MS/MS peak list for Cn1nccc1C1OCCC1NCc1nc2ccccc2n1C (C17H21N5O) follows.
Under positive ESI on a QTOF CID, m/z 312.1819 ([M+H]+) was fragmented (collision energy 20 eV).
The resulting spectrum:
312.183 999 C17H22N5O+
145.077 797 C9H9N2+
151.087 141 C8H11N2O+
162.103 107 C9H12N3+
133.076 94 C8H9N2+
282.172 92 C16H20N5+
239.130 82
294.172 54 C17H20N5+
230.129 40 C13H16N3O+
